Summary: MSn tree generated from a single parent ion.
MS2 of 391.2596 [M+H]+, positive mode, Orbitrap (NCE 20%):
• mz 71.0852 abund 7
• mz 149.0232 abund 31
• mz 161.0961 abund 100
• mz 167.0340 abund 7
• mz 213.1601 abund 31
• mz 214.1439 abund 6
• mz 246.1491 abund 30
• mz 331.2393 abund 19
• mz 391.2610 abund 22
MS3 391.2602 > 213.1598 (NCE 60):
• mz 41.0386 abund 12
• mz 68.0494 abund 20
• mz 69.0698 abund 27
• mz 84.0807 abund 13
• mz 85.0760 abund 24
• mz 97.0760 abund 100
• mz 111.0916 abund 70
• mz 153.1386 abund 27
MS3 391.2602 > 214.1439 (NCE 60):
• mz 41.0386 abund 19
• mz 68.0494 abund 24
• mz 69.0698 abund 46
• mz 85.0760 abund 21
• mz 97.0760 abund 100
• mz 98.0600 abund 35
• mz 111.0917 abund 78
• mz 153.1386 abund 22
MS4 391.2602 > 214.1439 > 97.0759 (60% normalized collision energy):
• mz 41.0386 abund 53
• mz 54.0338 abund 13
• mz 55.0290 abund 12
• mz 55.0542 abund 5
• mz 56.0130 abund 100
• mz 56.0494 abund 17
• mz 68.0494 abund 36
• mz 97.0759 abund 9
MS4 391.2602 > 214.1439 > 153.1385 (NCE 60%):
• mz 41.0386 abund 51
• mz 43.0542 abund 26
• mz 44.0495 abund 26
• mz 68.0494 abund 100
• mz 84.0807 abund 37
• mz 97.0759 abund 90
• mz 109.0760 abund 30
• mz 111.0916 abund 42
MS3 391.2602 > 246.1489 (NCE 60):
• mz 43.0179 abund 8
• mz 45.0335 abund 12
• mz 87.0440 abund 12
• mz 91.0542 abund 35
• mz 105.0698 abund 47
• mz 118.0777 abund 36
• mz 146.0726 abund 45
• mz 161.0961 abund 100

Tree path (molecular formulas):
C22H35N2O4+ -(C11H14O2)-> C11H21N2O2+
C22H35N2O4+ -(C11H15NO)-> C11H20NO3+
C22H35N2O4+ -(C7H15NO2)-> C15H20NO2+
formula	C22H34N2O4
smiles	COC(=O)C(CC(C)C)NC(=O)CCCNC(=O)c1ccc(C(C)(C)C)cc1
